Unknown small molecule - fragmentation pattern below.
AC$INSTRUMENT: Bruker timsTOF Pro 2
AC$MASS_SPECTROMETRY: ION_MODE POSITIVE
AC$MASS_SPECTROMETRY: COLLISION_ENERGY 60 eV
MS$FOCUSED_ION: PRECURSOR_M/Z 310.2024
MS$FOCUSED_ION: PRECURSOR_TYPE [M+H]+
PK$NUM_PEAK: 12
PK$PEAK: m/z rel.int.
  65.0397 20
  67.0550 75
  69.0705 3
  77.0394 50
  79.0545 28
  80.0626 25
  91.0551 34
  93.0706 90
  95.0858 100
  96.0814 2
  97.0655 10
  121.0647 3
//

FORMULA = C17H27NO4
SMILES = COC1(C)CC(NC(=O)C23CCC(C(=O)O)(CC2)C3)C1(C)C
